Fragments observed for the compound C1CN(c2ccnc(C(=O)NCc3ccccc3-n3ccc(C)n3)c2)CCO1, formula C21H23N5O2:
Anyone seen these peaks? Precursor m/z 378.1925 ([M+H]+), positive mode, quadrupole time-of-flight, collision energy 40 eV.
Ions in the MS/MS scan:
118.0661 3 C8H8N+
130.0658 9 C9H8N+
144.0815 17
154.0659 11 C11H8N+
156.0692 10 C10H8N2+
171.0926 100 C11H11N2+
CCS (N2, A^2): 192.0
